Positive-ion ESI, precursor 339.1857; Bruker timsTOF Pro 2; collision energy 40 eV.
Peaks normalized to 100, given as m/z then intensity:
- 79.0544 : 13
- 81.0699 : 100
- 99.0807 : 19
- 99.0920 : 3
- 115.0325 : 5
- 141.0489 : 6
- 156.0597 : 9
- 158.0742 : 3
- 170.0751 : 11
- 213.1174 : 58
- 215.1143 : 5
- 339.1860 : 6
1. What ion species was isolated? [M+H]+
2. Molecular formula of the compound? C16H26N4O2S
3. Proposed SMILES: CCc1nsc(N2CCCN(C(=O)C3CCC(CC)O3)CC2)n1
